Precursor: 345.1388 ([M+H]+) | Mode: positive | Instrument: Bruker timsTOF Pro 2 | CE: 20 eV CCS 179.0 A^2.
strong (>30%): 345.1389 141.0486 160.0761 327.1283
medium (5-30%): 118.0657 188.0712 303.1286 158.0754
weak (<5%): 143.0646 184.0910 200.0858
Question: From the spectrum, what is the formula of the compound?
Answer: C17H20N4O2S
Question: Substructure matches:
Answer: amide; benzene ring; thiazole
Question: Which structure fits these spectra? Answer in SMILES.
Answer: CC(=O)N1c2ccccc2CC1C(=O)NCc1csc(N(C)C)n1
